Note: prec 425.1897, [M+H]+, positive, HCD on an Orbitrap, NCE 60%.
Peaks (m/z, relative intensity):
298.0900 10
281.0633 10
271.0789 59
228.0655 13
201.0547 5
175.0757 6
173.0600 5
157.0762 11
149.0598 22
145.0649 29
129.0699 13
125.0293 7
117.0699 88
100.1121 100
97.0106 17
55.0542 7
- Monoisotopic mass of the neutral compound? 424.1821
- Composition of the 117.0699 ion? C9H9+
- Name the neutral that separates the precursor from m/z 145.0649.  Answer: C14H20N2O2S
- Neutral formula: C24H28N2O3S
- Structure, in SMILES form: Cc1cc(C)c2c(=O)cc(C(=O)NCC(c3cccs3)N3CCCCCC3)oc2c1
